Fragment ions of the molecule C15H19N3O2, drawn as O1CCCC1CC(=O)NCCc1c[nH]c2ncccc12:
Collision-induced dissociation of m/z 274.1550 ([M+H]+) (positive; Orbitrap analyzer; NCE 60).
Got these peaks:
**ABUNDANT (over 30%)** 145.076 [C9H9N2+]
**LESS ABUNDANT (5 to 30%)** 71.049 [C4H7O+], 104.049, 131.060 [C8H7N2+], 132.068 [C8H8N2+], 162.103 [C9H12N3+]
**LOW ABUNDANCE (up to 5%)** 118.065, 122.060 [C7H8NO+], 133.076 [C8H9N2+], 144.068 [C9H8N2+]
